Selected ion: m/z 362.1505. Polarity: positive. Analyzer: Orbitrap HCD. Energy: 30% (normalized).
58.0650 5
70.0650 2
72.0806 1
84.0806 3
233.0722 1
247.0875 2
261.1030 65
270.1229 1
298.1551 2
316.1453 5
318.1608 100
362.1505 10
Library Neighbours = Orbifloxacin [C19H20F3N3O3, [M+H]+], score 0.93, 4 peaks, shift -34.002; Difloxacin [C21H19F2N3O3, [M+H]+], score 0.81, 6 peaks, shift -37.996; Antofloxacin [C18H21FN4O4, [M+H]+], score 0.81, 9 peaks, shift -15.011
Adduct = [M+H]+
Candidate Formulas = C15H25Cl2N5O (-1.1 ppm), C18H20FN3O4 (-1.6 ppm), C11H25F2N5O2S2 (+4.0 ppm), C12H25ClFN3O6 (+4.5 ppm); 40 CHNOPSFCl formulas within 5 ppm
Formula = C18H20FN3O4
Fragments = 318.1608 C17H21FN3O2+, 316.1453 C17H19FN3O2+, 261.1030 C14H14FN2O2+, 58.0650 C3H8N+
Rdbe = 10
Class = Quinoline carboxylic acids
Name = Levofloxacin
Smiles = CC1COc2c(N3CCN(C)CC3)c(F)cc3c(=O)c(C(=O)O)cn1c23
Reported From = Streptomyces hygroscopicus
